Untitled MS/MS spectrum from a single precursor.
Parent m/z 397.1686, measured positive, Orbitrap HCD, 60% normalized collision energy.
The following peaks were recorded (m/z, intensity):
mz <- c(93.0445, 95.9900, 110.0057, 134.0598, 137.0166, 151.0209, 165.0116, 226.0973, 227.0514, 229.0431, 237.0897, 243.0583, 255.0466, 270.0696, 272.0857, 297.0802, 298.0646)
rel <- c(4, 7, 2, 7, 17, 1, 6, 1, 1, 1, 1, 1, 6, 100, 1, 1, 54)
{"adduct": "[M+H]+", "neutral_mass": "396.1620", "precursor_ion": "C21H25N4O2S+", "fragments": "298.0646 C15H12N3O2S+; 270.0696 C14H12N3OS+", "formula": "C21H24N4O2S", "rdbe": "12", "groups": "amide; methoxy; benzene ring; thiophene; pyrimidine", "smiles": "COc1ccc(-c2nc(C)c3c(N)c(C(=O)NC4CCCCC4)sc3n2)cc1"}
